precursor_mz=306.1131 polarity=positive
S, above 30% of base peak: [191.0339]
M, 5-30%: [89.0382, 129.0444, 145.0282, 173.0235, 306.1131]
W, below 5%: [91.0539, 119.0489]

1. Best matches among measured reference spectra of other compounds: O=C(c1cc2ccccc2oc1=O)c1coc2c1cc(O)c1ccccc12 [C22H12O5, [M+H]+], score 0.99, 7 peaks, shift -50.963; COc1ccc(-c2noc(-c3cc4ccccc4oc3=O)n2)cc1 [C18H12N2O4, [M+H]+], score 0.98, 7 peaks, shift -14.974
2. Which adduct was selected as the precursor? [M+H]+
3. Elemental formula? C19H15NO3
4. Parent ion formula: C19H16NO3+
5. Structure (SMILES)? O=C(c1cc2ccccc2c(=O)o1)N1CCCc2ccccc21
6. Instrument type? Orbitrap ID-X
7. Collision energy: NCE 20/30/60 merged
